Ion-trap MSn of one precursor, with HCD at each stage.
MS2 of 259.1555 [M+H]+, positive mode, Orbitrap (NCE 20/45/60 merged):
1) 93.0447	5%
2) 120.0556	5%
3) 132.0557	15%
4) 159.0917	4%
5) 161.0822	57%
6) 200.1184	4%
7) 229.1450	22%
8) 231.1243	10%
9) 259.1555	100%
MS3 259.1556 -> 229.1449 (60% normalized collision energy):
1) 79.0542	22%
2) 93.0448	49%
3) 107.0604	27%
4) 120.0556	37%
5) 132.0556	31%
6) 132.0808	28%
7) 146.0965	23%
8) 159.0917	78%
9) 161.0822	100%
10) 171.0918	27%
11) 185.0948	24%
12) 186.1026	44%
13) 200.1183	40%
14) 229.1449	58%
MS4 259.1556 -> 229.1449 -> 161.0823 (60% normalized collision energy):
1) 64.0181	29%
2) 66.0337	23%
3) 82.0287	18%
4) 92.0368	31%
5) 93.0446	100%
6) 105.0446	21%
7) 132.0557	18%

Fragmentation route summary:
C14H19N4O+ -(CH2O)-> C13H17N4+ -(C5H8)-> C8H9N4+
{"formula": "C14H18N4O", "smiles": "Cc1nc(N2CCC3(CCO3)CC2)c2cc[nH]c2n1"}
